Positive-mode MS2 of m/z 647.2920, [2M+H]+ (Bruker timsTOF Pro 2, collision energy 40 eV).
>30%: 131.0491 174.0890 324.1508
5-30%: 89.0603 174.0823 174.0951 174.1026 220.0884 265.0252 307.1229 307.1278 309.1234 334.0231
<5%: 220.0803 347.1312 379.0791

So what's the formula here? C19H18FN3O. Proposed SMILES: N#Cc1cc(CN2CCNC(=O)CC2c2ccccc2)ccc1F.
